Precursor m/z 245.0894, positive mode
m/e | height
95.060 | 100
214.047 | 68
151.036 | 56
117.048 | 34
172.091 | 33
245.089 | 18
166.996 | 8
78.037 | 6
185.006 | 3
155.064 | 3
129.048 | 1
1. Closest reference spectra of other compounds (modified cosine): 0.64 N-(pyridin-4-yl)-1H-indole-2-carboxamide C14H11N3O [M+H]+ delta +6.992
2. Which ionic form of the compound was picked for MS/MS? [M+H]+
3. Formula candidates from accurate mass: C9H16N4S2 (+2.0 ppm), C8H18ClFN2OS (+3.6 ppm), C14H10F2N2 (+3.8 ppm); 10 CHNOPSFCl formulas within 5 ppm
4. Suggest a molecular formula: C9H16N4S2
5. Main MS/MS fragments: 214.047 C8H12N3S2+; 172.091 C7H14N3S+; 155.064 C7H11N2S+; 151.036 C4H11N2S2+; 117.048 C4H9N2S+; 95.060 C5H7N2+; 78.037 C2H8NS+
6. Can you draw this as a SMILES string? CN=C(S)NCCSCc1nc[nH]c1C
7. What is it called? Metiamide
8. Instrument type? Orbitrap ID-X
9. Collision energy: NCE 15
